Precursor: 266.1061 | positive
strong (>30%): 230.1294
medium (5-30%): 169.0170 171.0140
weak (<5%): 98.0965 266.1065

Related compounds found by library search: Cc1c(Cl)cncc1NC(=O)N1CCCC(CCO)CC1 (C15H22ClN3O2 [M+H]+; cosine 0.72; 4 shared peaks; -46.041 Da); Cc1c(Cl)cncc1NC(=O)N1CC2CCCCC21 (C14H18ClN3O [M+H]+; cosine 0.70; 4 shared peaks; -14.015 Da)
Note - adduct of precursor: [M+H]+
Enter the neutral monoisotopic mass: 265.0982
Candidate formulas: C9H17FN3O3P (-1.3 ppm), C10H17ClFN3O2 (-1.9 ppm), C13H16ClN3O (+2.4 ppm), C9H20N3O2PS (-9.7 ppm); 18 CHNOPSFCl formulas within 10 ppm
Predicted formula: C13H16ClN3O
Q: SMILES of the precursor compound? Cc1c(Cl)cncc1NC(=O)N1CCCC2CC21
MS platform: Bruker timsTOF Pro 2
CE: 20 eV
CCS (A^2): 160.2
